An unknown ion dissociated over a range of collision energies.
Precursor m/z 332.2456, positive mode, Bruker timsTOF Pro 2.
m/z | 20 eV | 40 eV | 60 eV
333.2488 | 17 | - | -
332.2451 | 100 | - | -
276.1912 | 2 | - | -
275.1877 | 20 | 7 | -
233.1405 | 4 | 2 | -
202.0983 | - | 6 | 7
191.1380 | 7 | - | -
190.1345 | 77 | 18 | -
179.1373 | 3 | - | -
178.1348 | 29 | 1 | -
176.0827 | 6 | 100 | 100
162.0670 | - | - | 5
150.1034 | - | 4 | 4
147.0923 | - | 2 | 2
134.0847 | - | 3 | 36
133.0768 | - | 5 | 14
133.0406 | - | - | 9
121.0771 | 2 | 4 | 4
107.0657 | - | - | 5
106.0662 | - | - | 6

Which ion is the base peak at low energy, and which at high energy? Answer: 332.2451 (C18H30N5O+) and 176.0827 (C9H10N3O+), respectively.
By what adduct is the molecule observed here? [M+H]+
Q: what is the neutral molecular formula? C18H29N5O
What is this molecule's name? 1-cyclohexyl-3-{[6-(4-methylpiperazin-1-yl)pyridin-3-yl]methyl}urea
Candidate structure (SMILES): CN1CCN(c2ccc(CNC(=O)NC3CCCCC3)cn2)CC1
